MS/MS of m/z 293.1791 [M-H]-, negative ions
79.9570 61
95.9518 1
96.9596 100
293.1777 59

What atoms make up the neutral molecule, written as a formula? C14H30O4S. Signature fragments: 96.9596 = hydrogen sulfate, 79.9570 = SO3 radical anion. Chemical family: Organic sulfuric acids and derivatives / Sulfuric acid esters. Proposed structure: CCCCCCCCCCCCCCOS(=O)(=O)O. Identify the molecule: myristyl sulfate. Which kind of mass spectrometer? Orbitrap ID-X, MSn scans merged into one pseudo-MS2. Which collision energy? stepped or merged NCE 20/40/45/60.
